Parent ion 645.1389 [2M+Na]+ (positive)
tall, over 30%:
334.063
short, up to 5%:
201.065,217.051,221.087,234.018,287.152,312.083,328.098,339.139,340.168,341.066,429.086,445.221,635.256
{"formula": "C13H14FN3O3S", "instrument": "Bruker timsTOF Pro 2", "collision_energy": "40 eV", "ccs": "238.1"}
